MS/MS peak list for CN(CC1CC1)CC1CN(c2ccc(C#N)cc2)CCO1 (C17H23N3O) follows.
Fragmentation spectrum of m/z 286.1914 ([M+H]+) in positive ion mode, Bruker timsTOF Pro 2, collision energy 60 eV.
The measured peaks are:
Product m/z	77.0390	90.0475	102.0338	104.0491	116.0496	118.0537	118.0657	128.0503	129.0451	130.0413	130.0654	131.0606	142.0528	143.0593	144.0694	145.0771	155.0594	157.0754
I(rel)	0.15	0.04	0.63	0.20	0.16	0.05	0.04	0.08	0.50	0.06	0.06	1.00	0.23	0.21	0.06	0.18	0.13	0.14
label	C6H5+	C7H6+	C7H4N+	C7H6N+	C8H6N+	C7H6N2+	C8H8N+	C9H6N+	C8H5N2+	-	C9H8N+	C8H7N2+	C9H6N2+	C9H7N2+	C9H8N2+	C9H9N2+	C10H7N2+	C10H9N2+
CCS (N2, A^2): 178.8
